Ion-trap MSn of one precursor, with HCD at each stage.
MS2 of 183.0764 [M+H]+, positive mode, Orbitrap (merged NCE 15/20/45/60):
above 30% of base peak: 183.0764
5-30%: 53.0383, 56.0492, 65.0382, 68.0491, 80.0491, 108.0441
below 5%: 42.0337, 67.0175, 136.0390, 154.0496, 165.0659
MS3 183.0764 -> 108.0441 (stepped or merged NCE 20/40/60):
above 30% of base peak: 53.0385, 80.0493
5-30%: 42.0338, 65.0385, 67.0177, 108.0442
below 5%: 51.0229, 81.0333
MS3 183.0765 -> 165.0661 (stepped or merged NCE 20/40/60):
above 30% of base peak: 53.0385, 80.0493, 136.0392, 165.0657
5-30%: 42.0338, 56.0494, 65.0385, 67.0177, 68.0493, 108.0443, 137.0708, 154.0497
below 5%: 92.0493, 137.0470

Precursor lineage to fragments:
C8H11N2O3+ -(C2H5NO2)-> C6H6NO+
C8H11N2O3+ -(H2O)-> C8H9N2O2+
FORMULA	C8H10N2O3
SMILES	Cc1nn(C)c(=O)c(C(=O)O)c1C
